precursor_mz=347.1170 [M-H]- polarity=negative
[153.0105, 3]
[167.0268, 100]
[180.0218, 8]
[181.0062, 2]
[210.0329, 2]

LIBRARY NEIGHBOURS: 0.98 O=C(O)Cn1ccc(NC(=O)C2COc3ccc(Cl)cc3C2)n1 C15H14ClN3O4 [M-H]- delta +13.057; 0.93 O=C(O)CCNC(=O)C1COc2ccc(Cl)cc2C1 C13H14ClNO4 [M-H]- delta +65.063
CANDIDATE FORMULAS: C18H21ClN2O3 (+0.6 ppm), C16H25FO3S2 (+3.9 ppm), C13H27ClFO5P (-7.4 ppm), C14H17ClN8O (+8.3 ppm); 88 CHNOPSFCl formulas within 10 ppm
FORMULA: C18H21ClN2O3
SMILES: Cc1noc(C)c1C(C)(C)NC(=O)C1COc2ccc(Cl)cc2C1
INSTRUMENT: Bruker timsTOF Pro 2
COLLISION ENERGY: 40 eV
CCS: 183.7
